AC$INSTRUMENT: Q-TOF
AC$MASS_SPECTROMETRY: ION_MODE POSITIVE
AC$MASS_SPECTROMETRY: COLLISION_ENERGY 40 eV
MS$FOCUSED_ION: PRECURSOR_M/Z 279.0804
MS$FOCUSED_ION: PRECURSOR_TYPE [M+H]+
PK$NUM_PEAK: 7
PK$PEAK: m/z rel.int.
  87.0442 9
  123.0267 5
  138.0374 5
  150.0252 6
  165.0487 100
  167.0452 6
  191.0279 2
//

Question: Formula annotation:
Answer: C13H14N2O3S
Question: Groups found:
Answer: carboxylic acid, amide, benzene ring, thiazole
Question: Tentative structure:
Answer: Cc1ccc2nc(NC(=O)CCCC(=O)O)sc2c1
